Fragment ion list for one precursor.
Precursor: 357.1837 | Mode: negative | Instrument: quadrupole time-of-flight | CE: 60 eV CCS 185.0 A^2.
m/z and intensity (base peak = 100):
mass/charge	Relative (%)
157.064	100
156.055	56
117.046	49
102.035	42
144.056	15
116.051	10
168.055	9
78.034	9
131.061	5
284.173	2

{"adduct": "[M-H]-", "formula": "C21H22N6", "smiles": "N#Cc1ccccc1N1CCCC(NCc2c[nH]nc2-c2cccnc2)C1"}
